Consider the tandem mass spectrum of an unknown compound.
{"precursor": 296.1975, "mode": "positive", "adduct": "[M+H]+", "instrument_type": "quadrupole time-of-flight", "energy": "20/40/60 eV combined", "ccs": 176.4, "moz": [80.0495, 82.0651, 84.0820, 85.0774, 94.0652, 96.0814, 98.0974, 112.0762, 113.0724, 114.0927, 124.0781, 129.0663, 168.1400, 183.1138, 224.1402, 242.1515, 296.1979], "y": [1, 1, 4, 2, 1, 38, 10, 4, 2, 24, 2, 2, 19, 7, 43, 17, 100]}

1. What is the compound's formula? C15H25N3O3
2. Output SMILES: O=C1CN(C(=O)CN2CCCC(OCC3CC3)C2)CCN1
